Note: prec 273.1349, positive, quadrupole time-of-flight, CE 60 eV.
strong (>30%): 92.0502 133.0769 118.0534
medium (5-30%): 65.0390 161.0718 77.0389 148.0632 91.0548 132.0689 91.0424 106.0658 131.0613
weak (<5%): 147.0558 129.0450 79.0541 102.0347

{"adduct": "[M+H]+", "neutral_mass": "272.1273", "precursor_ion": "C14H17N4O2+", "formula": "C14H16N4O2", "smiles": "CC(C)c1nc(Cn2c(=O)n(C)c3ccccc32)no1"}
